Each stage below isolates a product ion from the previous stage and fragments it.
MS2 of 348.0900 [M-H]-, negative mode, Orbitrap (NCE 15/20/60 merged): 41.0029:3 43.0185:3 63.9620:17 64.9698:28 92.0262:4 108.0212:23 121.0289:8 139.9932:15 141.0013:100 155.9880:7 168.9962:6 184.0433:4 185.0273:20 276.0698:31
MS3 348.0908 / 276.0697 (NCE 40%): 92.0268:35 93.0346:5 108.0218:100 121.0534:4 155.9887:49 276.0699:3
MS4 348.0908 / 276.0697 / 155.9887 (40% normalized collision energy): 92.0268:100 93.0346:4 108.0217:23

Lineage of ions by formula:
C17H18NO5S-, minus C3H4O2 gives C14H14NO3S-, minus C8H10N gives C6H4O3S-
Predicted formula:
C17H19NO5S
Enter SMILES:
CCOc1ccc(S(=O)(=O)N(C)Cc2ccccc2)cc1C(=O)O
Name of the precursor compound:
5-[benzyl(methyl)sulfamoyl]-2-ethoxybenzoic acid
